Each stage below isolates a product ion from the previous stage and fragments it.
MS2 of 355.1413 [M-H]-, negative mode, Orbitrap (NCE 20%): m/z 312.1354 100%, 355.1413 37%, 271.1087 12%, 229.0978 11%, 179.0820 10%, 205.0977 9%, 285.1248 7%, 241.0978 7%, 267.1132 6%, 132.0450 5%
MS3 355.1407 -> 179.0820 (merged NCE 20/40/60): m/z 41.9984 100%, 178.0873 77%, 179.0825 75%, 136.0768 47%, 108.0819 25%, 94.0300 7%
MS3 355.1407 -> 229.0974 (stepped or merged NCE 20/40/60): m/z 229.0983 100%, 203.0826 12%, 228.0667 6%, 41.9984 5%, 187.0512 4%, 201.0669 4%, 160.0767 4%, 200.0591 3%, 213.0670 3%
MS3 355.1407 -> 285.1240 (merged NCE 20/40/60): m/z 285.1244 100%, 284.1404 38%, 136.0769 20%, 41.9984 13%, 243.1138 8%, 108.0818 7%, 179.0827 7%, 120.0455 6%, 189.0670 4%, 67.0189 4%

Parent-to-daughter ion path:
C18H19N4O4- -(C9H8N2O2)-> C9H11N2O2-
C18H19N4O4- -(C5H6N2O2)-> C13H13N2O2-
1. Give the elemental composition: C18H20N4O4
2. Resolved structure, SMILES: CC(C)c1cc(C(=O)N2CC3CC2C3c2ocnc2C(N)=O)cc(=O)[nH]1
